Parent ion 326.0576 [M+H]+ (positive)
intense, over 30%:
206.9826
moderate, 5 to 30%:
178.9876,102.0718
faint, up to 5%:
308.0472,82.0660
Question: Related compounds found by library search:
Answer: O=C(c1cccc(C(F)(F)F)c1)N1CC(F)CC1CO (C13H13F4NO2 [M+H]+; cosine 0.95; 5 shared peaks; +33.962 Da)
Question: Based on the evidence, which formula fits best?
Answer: C13H12ClF4NO2
Question: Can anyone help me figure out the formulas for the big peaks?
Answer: 308.0472 C13H11ClF4NO+; 102.0718 C5H9FN+; 82.0660 C5H8N+
Question: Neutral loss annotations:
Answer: H2O (water) to 308.0472
Question: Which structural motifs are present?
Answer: amide; alcohol; benzene ring; pyrrolidine; trifluoromethyl; aryl chloride
Question: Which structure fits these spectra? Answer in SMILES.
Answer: C1(CO)CC(F)CN1C(=O)c1ccc(Cl)c(C(F)(F)F)c1
Question: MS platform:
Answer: Bruker timsTOF Pro 2
Question: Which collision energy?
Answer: 40 eV
Question: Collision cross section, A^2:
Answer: 167.7
